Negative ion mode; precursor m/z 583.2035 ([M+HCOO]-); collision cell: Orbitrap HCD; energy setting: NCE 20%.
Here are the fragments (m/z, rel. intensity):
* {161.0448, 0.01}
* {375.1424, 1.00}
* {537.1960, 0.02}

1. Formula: C26H34O12
2. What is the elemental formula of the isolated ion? C27H35O14-
3. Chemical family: Lignan glycosides
4. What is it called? (+)-Cycloolivil glucoside
5. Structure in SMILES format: COc1cc2c(cc1O)C(c1ccc(OC3OC(CO)C(O)C(O)C3O)c(OC)c1)C(CO)C(O)(CO)C2
6. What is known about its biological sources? Stereospermum cylindricum
